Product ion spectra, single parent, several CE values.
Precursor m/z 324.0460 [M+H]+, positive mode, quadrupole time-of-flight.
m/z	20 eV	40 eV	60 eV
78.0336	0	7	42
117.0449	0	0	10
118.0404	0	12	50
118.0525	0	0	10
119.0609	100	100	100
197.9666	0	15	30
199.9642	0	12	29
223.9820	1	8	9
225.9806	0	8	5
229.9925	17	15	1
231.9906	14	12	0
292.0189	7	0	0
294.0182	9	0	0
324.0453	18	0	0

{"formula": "C12H14BrN5O", "smiles": "COC1CC(c2ncc[nH]2)N(c2ncncc2Br)C1"}
